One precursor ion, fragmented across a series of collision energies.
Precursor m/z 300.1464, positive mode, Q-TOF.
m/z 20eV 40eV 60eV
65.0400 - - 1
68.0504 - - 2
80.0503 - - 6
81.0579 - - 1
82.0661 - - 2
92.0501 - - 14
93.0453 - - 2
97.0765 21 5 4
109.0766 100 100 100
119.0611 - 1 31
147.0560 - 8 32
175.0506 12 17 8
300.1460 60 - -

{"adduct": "[M+H]+", "fragments": "175.0506 C9H7N2O2+, 147.0560 C8H7N2O+, 119.0611 C7H7N2+, 109.0766 C6H9N2+, 97.0765 C5H9N2+, 92.0501 C6H6N+", "formula": "C15H17N5O2", "smiles": "Cn1c(=O)[nH]c2cc(C(=O)NCc3cnn(C)c3C)ccc21"}
